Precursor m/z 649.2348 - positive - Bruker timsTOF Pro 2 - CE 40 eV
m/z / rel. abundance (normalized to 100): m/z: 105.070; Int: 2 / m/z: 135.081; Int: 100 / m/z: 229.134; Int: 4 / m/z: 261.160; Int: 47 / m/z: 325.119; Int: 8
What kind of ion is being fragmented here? [2M+H]+
Monoisotopic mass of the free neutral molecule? 324.1144
Empirical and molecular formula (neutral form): C15H20N2O4S
Main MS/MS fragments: 135.081 C9H11O+
Rings/DBs: 7
Inferred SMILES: COc1ccc(C)cc1CS(=O)(=O)Cc1nnc(C(C)C)o1
